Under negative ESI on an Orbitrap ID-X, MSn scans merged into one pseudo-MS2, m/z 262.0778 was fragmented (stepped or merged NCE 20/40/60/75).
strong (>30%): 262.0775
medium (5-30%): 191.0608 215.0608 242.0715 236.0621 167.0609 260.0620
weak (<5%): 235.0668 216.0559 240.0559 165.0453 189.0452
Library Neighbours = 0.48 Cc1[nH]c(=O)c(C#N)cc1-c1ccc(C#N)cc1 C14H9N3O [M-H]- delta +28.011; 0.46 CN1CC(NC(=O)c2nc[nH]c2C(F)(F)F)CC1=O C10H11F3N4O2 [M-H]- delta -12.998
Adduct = [M-H]-
Candidate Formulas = C7H16ClF2N3O3 (+1.0 ppm), C9H18N3O2PS (-2.5 ppm), C16H10FN3 (-3.0 ppm); 10 CHNOPSFCl formulas within 5 ppm
Formula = C16H10FN3
Fragments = 242.0715 C16H8N3-, 167.0609 C11H7N2-
Neutral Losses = FH (hydrogen fluoride) to 242.0715
Class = Organoheterocyclic compounds > Indoles and derivatives > Pyridoindoles
Smiles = Fc1ccc(-c2ccc3c(c2)[nH]c2ccncc23)cn1
